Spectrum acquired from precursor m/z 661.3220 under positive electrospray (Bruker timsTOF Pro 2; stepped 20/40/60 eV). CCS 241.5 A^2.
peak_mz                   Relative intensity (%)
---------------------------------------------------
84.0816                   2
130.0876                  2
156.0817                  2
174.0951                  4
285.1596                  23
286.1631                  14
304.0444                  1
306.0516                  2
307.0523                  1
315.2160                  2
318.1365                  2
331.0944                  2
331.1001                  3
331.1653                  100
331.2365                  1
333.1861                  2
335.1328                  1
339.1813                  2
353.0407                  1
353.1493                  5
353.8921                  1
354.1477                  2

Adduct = [2M+H]+
Formula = C18H22N2O4
Fragments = 331.1653 C18H23N2O4+, 285.1596 C17H21N2O2+
Smiles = Cc1ccc(N2CCC(C(=O)N3CCC(C)(C(=O)O)C3)C2=O)cc1
